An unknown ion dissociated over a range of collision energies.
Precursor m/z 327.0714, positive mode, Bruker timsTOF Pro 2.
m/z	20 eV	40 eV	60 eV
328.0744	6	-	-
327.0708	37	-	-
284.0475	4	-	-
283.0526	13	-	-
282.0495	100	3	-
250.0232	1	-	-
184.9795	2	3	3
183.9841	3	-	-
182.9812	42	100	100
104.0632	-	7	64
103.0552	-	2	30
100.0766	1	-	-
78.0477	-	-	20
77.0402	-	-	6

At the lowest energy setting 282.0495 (C13H17BrNO+) is the base peak; at the highest, 182.9812 (C8H8Br+) is.
Q: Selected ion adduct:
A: [M+H]+
Q: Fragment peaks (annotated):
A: 282.0495 C13H17BrNO+, 182.9812 C8H8Br+, 104.0632 C8H8+, 103.0552 C8H7+
Q: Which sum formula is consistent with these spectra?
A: C14H19BrN2O2
Q: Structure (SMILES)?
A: COC1CC(C(N)=O)N(Cc2ccc(C)cc2Br)C1
